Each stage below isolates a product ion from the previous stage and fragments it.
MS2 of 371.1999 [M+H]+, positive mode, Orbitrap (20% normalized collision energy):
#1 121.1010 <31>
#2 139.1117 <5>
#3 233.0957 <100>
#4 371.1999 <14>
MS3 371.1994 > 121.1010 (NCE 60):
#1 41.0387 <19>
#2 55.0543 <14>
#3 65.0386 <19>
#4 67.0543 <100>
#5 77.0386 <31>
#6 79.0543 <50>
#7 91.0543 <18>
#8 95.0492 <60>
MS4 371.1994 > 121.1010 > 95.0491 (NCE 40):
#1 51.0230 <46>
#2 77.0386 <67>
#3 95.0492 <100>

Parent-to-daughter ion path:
C18H31N2O4S+ -(C9H18N2O4S)-> C9H13+
Q: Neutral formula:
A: C18H30N2O4S
Q: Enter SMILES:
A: O=C(C1CCS(=O)(=O)C1)N1CCN(C(=O)CCC2CCCCC2)CC1
